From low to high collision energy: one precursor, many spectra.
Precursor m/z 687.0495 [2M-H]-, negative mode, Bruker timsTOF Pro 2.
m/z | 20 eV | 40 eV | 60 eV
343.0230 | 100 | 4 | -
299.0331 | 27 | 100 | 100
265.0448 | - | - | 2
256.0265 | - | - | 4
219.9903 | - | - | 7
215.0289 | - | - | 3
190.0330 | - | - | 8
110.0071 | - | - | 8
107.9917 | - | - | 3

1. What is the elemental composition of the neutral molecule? C16H12N2O3S2
2. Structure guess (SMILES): s1cccc1C(NC(=O)c1cccc(C(=O)O)n1)c1cccs1
3. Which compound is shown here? 6-{[bis(thiophen-2-yl)methyl]carbamoyl}pyridine-2-carboxylic acid
